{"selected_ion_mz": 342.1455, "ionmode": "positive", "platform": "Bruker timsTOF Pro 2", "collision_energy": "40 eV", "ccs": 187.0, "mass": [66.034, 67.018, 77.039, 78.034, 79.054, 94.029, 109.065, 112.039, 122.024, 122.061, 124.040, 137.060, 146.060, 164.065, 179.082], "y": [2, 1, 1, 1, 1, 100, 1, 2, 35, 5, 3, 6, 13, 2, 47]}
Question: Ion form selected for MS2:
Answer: [M+H]+
Question: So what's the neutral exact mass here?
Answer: 341.1376
Question: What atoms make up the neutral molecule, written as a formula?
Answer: C18H19N3O4
Question: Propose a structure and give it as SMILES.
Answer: COc1ccc(-c2noc(-c3ncccc3OC(C)C)n2)cc1OC
